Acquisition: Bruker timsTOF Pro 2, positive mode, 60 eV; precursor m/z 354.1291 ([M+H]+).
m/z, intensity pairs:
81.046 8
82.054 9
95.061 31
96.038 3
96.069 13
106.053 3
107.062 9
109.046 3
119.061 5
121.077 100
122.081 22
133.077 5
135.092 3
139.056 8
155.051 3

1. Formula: C16H20FN3O3S
2. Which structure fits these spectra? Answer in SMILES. COc1ccc(S(=O)(=O)NCC2CCc3nccn3C2)c(C)c1F
